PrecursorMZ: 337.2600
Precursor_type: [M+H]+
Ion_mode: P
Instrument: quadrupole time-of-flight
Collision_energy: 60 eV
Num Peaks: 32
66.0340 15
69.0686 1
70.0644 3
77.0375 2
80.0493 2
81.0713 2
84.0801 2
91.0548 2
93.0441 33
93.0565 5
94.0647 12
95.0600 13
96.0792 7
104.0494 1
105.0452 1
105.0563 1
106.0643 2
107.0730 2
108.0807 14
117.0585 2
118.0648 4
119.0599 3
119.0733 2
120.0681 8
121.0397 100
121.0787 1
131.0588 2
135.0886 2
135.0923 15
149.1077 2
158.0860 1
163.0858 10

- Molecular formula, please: C18H32N4O2
- Which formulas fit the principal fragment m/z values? 135.0923 C8H11N2+; 121.0397 C6H5N2O+; 93.0441 C5H5N2+
- Which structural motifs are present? secondary amine, tertiary amine, morpholine, pyrazole
- SMILES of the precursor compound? CC1(C)COCCN1CCNCC1CCCOC1c1cnn(C)c1
